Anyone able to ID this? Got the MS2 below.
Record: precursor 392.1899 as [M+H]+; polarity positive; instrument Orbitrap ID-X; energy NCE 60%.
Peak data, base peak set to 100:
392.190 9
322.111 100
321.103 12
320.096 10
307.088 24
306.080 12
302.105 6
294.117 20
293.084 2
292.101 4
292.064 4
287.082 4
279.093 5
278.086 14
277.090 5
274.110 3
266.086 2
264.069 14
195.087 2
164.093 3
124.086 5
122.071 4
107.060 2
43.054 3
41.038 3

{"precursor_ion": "C19H24F2N5O2+", "fragments": "320.096 C14H12F2N5O2+; 302.105 C14H13FN5O2+; 292.064 C12H8F2N5O2+; 277.090 C13H11F2N4O+; 274.110 C13H13FN5O+; 264.069 C11H8F2N5O+; 43.054 C3H7+", "formula": "C19H23F2N5O2", "name": "BI-D1870", "smiles": "c1(Nc2ncc3c(n2)N(CCC(C)C)C(C)C(=O)N3C)cc(F)c(O)c(F)c1"}
